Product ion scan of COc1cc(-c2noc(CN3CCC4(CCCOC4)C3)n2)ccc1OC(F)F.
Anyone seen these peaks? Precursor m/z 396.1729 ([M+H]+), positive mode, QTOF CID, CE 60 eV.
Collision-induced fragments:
77.0399 3
81.0710 2 C6H9+
83.0865 13 C6H11+
91.0555 4
93.0707 15
111.0813 100 C7H11O+
154.1234 40 C9H16NO+
